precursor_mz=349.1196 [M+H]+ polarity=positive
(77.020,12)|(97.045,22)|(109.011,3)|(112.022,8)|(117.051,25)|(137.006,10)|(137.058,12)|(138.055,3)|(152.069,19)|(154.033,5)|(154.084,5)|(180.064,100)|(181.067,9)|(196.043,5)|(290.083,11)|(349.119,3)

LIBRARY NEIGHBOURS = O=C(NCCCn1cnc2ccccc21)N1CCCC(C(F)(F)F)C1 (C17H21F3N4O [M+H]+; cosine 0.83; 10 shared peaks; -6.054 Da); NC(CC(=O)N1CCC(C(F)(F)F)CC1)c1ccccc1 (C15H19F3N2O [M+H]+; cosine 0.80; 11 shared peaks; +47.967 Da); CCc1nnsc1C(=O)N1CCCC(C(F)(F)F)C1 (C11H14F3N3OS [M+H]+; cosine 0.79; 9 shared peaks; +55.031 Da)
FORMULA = C15H19F3N2O2S
GROUPS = amide; piperidine; thiophene; trifluoromethyl
SMILES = CC(=O)NC(CC(=O)N1CCCC(C(F)(F)F)C1)c1cccs1
NAME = N-[3-oxo-1-(thiophen-2-yl)-3-[3-(trifluoromethyl)piperidin-1-yl]propyl]acetamide
INSTRUMENT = Bruker timsTOF Pro 2
COLLISION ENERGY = 20/40/60 eV combined
CCS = 173.8
